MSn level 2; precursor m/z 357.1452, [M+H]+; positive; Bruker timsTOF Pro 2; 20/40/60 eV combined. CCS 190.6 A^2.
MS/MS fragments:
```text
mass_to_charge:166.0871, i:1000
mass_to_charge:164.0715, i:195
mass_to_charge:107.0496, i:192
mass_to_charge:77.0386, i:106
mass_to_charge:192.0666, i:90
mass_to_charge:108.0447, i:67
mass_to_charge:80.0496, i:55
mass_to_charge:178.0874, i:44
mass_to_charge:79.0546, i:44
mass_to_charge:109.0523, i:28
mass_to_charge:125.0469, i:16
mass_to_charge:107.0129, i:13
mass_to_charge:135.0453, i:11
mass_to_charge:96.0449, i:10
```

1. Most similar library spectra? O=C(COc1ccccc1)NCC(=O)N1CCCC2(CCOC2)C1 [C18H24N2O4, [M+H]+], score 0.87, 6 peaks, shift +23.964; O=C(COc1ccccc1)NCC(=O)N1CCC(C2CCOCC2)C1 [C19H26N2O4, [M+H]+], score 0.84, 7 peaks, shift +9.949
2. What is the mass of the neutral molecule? 356.1372
3. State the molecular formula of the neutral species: C19H20N2O5
4. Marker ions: 77.0386 = phenyl
5. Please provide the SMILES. O=C(COc1ccccc1)NCC(=O)Nc1ccc2c(c1)OCCCO2
6. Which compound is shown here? N-{[(3,4-dihydro-2H-1,5-benzodioxepin-7-yl)carbamoyl]methyl}-2-phenoxyacetamide
